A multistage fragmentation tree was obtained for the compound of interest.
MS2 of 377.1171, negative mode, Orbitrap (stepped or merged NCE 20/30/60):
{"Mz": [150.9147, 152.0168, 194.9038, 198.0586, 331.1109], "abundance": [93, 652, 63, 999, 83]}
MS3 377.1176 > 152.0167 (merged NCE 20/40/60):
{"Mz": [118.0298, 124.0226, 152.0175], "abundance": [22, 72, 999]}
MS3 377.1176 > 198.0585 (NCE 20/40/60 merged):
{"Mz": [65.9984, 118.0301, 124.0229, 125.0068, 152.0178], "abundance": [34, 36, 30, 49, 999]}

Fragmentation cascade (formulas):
C18H21N2O5S- -(C11H15NO4)-> C7H6NOS-
C18H21N2O5S- -(C9H9NO3)-> C9H12NO2S-
So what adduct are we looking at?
[M+HCOO]-
Assigned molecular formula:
C17H20N2O3S
Can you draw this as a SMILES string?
CCOC(=O)c1c(NC(=O)Nc2ccccc2C)sc(C)c1C
